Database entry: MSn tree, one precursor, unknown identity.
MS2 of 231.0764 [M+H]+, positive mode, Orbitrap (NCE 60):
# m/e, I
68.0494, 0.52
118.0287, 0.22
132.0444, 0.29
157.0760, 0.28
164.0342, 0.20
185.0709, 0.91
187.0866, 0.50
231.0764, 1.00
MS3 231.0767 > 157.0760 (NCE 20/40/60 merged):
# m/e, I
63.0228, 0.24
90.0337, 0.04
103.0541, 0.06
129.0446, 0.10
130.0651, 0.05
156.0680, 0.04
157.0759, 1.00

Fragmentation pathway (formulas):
C12H11N2O3+ -(C2H2O3)-> C10H9N2+
Formula	C12H10N2O3
Smiles	O=C(O)c1ccc2c(=O)n3c(nc2c1)CCC3
